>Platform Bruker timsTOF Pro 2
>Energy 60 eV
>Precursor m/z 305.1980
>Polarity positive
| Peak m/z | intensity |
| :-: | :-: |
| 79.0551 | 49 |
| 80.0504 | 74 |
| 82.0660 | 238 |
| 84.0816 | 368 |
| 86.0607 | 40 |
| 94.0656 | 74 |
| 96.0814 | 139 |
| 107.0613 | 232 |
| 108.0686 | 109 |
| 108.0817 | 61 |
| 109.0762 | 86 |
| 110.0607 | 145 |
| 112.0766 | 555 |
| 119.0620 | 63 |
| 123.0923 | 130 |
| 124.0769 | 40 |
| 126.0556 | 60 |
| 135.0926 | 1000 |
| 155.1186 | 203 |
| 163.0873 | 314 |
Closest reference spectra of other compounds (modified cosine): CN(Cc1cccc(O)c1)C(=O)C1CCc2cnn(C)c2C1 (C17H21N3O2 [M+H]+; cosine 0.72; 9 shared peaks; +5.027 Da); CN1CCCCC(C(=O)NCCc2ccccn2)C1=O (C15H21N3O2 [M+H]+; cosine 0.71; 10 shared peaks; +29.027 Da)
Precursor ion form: [M+H]+
Which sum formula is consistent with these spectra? C16H24N4O2
2D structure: CNC(=O)C1CCCN(C(=O)Cn2cnc3c2CCCC3)C1
